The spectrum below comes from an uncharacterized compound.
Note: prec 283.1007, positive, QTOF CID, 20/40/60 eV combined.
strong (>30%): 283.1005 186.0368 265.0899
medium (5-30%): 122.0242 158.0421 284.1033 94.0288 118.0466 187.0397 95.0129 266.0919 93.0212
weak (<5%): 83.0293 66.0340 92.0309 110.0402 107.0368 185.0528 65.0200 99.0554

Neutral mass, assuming [M+H]+: 283.1007 - 1.0073 = 282.0934 Da.
Searched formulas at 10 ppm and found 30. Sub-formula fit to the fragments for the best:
C9H13F3N4O3 -2.0 ppm, 81%
C12H12F2N4O2 +2.1 ppm, 88%
C12H15FN4OS -5.8 ppm, 87%
C8H19N4O3PS +6.6 ppm, 84%
C7H15FN6O3S +8.5 ppm, 84%
Only C12H12F2N4O2 explains m/z 65.0200, assigning it to C2H3F2+; C12H15FN4OS does not.
Assigned: C12H12F2N4O2; ppm error +2.1; rings + double bonds 8.
Key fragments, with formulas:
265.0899 C12H11F2N4O+, loss of water (H2O)
186.0368 C8H6F2NO2+, loss of C4H7N3
158.0421 C7H6F2NO+, loss of C5H7N3O
122.0242 C6H4NO2+, loss of C6H9F2N3
110.0402 C6H5FN+, loss of C6H8FN3O2
94.0288 C5H4NO+, loss of C7H9F2N3O
66.0340 C4H4N+, loss of C8H9F2N3O2
Assign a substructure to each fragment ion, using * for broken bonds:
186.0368 *C(=O)c1ccc(OCC(F)F)nc1
158.0421 *c1ccc(OCC(F)F)nc1
122.0242 *Oc1ccc(C(*)=O)cn1
94.0288 *Oc1ccc(*)cn1
The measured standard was 6-(2,2-difluoroethoxy)-N-(5-methyl-1H-imidazol-2-yl)pyridine-3-carboxamide (C12H12F2N4O2), SMILES Cc1cnc(NC(=O)c2ccc(OCC(F)F)nc2)[nH]1.
